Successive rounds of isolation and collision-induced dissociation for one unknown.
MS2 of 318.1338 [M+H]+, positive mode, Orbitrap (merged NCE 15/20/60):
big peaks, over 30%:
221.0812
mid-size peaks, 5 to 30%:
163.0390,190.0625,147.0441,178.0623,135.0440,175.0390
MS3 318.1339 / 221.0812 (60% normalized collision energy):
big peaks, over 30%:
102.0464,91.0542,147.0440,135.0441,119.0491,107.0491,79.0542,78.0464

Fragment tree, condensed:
C17H20NO5+, minus C5H7NO gives C12H13O4+
Predicted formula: C17H19NO5
Predicted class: Cinnamic acids and derivatives
What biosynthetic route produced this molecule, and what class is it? Alkaloids / Lysine alkaloids
Q: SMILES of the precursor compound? COc1cc(C=CC(=O)N2CCC=CC2=O)cc(OC)c1OC
Identify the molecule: Piperlongumine
Primary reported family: Piperaceae
